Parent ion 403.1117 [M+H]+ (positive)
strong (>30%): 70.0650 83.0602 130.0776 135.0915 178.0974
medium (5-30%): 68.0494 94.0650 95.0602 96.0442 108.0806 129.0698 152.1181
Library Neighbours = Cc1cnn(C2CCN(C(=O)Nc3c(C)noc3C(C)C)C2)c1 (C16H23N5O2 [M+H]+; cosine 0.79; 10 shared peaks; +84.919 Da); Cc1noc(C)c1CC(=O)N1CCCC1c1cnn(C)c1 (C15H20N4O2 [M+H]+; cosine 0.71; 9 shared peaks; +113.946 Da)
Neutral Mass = 402.1055
Formula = C19H23BrN4O
Groups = urea, benzene ring, pyrrolidine, pyrazole, aryl bromide
Smiles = Cc1cnn(C2CCN(C(=O)NCC3(c4cccc(Br)c4)CC3)C2)c1
Instrument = Orbitrap ID-X
Collision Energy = NCE 60
